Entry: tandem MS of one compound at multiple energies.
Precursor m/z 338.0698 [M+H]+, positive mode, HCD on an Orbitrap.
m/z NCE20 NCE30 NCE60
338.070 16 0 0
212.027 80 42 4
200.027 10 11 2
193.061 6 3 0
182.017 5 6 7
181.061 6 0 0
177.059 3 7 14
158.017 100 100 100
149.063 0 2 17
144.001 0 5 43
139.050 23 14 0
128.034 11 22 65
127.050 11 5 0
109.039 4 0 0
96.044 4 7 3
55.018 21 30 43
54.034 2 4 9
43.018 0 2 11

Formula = C15H13ClFN3O3
Smiles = Cc1cc(C(=O)N2CC(C(=O)Nc3ccc(F)c(Cl)c3)C2)no1
